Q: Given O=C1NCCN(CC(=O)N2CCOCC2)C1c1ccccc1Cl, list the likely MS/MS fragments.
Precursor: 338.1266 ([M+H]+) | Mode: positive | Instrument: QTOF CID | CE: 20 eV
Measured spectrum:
```text
310.1321: 999 (C15H21ClN3O2+)
338.1271: 447 (C16H21ClN3O3+)
223.0638: 378 (C11H12ClN2O+)
195.0687: 153 (C10H12ClN2+)
```
